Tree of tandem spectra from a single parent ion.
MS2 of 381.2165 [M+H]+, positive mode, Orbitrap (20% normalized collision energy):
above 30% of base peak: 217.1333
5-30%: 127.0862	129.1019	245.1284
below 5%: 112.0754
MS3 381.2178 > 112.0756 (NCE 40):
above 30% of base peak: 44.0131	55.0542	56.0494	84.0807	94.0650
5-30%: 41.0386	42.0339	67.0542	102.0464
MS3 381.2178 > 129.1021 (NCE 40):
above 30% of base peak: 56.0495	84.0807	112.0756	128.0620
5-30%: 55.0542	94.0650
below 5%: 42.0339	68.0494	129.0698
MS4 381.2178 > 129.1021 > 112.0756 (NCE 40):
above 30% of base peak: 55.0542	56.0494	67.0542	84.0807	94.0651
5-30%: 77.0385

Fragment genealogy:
C23H29N2O3+ -(C17H19NO2)-> C6H10NO+
C23H29N2O3+ -(C17H16O2)-> C6H13N2O+ -(H3N)-> C6H10NO+
- Which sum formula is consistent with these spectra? C23H28N2O3
- Structure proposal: CC(C)c1cccc(OC(C(=O)N2CCC(C(N)=O)CC2)c2ccccc2)c1
